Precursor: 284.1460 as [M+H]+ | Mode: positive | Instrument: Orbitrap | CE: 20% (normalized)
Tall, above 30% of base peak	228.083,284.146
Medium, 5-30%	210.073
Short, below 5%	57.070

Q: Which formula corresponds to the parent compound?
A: C15H19F2NO2
Q: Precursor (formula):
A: C15H20F2NO2+
Q: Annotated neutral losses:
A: C4H8 (butene) to 228.083
Q: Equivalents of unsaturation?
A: 6
Q: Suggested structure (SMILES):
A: CC(C)(C)N1CC(C(=O)O)C(c2ccc(F)cc2F)C1
